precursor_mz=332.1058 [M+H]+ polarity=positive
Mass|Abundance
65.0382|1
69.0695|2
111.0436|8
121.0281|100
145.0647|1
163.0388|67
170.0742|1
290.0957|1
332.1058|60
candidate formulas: C11H24Cl2N3O2P (+0.6 ppm), C11H18ClN7OS (+1.0 ppm), C16H17N3O3S (-1.6 ppm), C14H11F2N7O (-2.4 ppm), C11H20F3N3OS2 (-4.4 ppm); 34 CHNOPSFCl formulas within 5 ppm
formula: C16H17N3O3S
fragments: 163.0388 C9H7O3+; 121.0281 C7H5O2+
smiles: c1(OC(C)=O)cccc(C(=O)Nc2nnc(C3CCCC3)s2)c1
instrument: Orbitrap ID-X
collision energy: merged NCE 20/30/60
